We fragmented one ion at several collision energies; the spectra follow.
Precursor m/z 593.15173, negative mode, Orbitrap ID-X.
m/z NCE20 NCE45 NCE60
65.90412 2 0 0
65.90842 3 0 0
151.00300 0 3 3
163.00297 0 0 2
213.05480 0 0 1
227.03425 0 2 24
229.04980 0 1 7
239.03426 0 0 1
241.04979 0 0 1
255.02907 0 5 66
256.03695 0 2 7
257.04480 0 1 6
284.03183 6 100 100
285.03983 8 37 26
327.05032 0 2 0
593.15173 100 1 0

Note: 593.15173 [C27H29O15-] is the top peak at low CE, replaced by 284.03183 [C15H8O6-] once the energy is high.
Question: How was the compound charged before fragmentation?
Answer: [M-H]-
Question: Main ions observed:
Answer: 285.03983 C15H9O6-; 284.03183 C15H8O6-; 255.02907 C14H7O5-
Question: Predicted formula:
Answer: C27H30O15
Question: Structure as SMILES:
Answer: CC1OC(OCC2OC(Oc3c(-c4ccc(O)cc4)oc4cc(O)cc(O)c4c3=O)C(O)C(O)C2O)C(O)C(O)C1O
Question: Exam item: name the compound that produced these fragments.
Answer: Kaempferol 3-robinobioside
